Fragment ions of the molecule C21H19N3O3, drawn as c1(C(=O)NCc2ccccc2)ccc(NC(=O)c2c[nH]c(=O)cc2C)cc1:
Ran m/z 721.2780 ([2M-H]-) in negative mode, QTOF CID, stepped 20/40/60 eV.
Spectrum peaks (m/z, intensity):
184.075	3
317.130	9
360.135	100 "C21H18N3O3-"
